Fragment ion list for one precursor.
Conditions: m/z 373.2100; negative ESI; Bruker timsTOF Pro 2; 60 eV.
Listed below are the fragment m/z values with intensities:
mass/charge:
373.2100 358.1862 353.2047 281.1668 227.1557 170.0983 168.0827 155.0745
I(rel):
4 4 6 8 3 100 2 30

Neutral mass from [M-H]-: 373.2100 + 1.0073 = 374.2173 Da.
Elemental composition C22H28F2N2O (+0.8 ppm, RDBE 9), picked from 45 formulas within 10 ppm.
Candidate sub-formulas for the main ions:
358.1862 C21H24F2N2O-, loss of a methyl radical (CH3)
353.2047 C22H26FN2O-, loss of hydrogen fluoride (FH)
281.1668 C18H21N2O-, loss of C4H6F2
170.0983 C9H13FNO-, loss of C13H14FN
155.0745 C11H9N-, loss of C11H18F2NO
Final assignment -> 3-[1-(4,4-difluorocyclohexanecarbonyl)piperidin-4-yl]-7-ethyl-1H-indole, C22H28F2N2O, CCc1cccc2c(C3CCN(C(=O)C4CCC(F)(F)CC4)CC3)c[nH]c12
